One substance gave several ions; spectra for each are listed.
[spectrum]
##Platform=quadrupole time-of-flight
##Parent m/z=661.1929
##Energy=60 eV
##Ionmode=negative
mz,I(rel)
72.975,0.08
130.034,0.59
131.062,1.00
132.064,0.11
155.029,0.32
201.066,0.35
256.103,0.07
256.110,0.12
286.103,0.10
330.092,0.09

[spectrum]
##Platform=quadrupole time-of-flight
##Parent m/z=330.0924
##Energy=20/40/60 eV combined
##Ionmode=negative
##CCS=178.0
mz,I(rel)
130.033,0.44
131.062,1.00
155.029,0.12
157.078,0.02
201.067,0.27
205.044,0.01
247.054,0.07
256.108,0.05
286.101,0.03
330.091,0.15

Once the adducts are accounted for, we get 331.1001 from 661.1929 as [2M-H]-, 331.0997 from 330.0924 as [M-H]-.
1. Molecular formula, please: C16H17N3O3S
2. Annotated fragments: from the [2M-H]- precursor, 286.103 C15H16N3OS-, 130.034 C5H8NOS-, 72.975 C2HOS-
3. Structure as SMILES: Cc1ccccc1-n1c(SCC(=O)NC2CC2)nc(O)cc1=O
